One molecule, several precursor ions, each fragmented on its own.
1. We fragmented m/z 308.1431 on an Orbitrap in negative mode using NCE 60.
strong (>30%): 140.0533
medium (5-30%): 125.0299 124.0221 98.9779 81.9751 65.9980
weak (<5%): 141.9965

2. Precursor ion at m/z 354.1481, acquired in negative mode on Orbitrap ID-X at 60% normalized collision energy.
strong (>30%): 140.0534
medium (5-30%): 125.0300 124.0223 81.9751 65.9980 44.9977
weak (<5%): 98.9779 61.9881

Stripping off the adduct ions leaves 309.1504 from 308.1431 as [M-H]-, 309.1499 from 354.1481 as [M+HCOO]-.
1. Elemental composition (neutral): C15H23N3O2S
2. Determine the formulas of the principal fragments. from the [M-H]- precursor, 140.0533 C7H10NS-; 125.0299 C6H7NS-; 124.0221 C6H6NS-; 81.9751 C3NS-; 65.9980 C3NO-
3. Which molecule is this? (2R)-N-[1-(4-tert-butyl-1,3-thiazol-2-yl)ethyl]-6-oxopiperidine-2-carboxamide
4. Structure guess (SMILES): CC(NC(=O)C1CCCC(=O)N1)c1nc(C(C)(C)C)cs1
